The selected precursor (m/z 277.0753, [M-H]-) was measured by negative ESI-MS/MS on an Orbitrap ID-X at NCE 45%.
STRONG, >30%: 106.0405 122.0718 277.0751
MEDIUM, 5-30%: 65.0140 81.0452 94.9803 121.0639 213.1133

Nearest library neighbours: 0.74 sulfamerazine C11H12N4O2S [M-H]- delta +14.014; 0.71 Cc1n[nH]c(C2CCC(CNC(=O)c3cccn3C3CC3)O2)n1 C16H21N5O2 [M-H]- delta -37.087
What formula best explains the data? C12H14N4O2S
MS2 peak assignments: 122.0718 C6H8N3-; 121.0639 C6H7N3-; 106.0405 C5H4N3-
Which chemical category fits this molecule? Benzenoids > Benzene and substituted derivatives > Benzenesulfonamides
Deduced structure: Cc1cc(NS(=O)(=O)c2ccc(N)cc2)nc(C)n1
Can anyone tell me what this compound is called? Sulfisomidine
